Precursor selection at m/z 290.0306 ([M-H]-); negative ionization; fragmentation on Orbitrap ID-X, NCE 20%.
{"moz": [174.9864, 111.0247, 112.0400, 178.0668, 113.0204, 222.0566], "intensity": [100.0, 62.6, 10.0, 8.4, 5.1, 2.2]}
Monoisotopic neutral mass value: 291.0377
Candidate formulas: C9H14ClN5S2 (-0.1 ppm), C11H11F2NO4S (+0.7 ppm), C7H10FN7OS2 (+2.2 ppm); 26 CHNOPSFCl formulas within 5 ppm
Empirical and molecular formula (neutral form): C11H11F2NO4S
Peak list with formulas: 113.0204 C6H3F2-, 112.0400 C5H6NO2-
To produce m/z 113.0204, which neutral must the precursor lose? C5H7NO4S
What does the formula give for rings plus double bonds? 6
Annotation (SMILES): O=C(O)C1CCCN1S(=O)(=O)c1c(F)cccc1F
